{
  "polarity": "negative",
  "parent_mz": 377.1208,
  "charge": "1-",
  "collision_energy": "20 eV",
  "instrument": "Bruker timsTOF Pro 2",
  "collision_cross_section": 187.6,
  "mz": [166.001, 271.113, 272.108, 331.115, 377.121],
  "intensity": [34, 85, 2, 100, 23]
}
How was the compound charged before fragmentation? [M+HCOO]-. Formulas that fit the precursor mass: C14H24N2O3S2 (-0.7 ppm), C13H20N2O8 (+1.9 ppm), C11H22F2N2O5S (+2.6 ppm), C13H20F4O5 (-6.3 ppm), C9H22ClFN6O2S (+8.6 ppm); 69 CHNOPSFCl formulas within 10 ppm. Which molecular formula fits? C14H24N2O3S2. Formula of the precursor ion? C15H25N2O5S2-. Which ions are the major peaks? 331.115 C14H23N2O3S2-; 271.113 C12H19N2O3S-; 166.001 C4H8NO2S2-. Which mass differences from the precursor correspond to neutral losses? CH2O2 (formic acid from the adduct) to 331.115. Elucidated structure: O=C(NCCS(=O)(=O)N1CCSCC1)C1CC2CCC1C2. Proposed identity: N-[2-(thiomorpholine-4-sulfonyl)ethyl]bicyclo[2.2.1]heptane-2-carboxamide.
